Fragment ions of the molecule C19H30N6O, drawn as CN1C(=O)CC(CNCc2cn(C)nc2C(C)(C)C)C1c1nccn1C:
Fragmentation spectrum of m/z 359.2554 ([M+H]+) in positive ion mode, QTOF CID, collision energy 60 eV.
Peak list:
(109.0765, 100) = C6H9N2+; (151.1236, 58) = C9H15N2+; (97.0764, 55) = C5H9N2+; (123.0921, 16) = C7H11N2+; (95.0609, 7) = C5H7N2+; (136.0998, 6) = C8H12N2+; (135.0917, 4) = C8H11N2+; (82.0653, 3) = C5H8N+; (121.0760, 3) = C7H9N2+; (94.0657, 3) = C6H8N+
